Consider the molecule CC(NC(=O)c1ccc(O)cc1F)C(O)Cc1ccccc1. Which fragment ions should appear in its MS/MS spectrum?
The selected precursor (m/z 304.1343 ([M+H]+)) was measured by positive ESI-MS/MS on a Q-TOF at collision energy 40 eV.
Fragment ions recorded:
83.030 5 C5H4F+
91.055 27 C7H7+
111.024 3 C6H4FO+
116.062 2 C9H8+
131.086 19
139.019 100 C7H4FO2+
148.112 6 C10H14N+
148.115 3
Ion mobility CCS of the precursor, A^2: 170.7
